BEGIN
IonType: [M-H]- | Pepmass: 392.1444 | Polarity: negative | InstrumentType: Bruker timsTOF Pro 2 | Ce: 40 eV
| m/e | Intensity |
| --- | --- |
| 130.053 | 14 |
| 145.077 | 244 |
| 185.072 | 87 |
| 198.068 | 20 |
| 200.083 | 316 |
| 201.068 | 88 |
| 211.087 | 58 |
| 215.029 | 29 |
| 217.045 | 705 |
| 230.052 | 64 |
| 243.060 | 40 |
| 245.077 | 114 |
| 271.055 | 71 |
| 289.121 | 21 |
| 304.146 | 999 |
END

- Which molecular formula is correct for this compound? C22H23N3O2S
- Structure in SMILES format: Cc1c(-c2ccccc2)[nH]c(SC(C)C(=O)NC(C)c2ccccc2)nc1=O
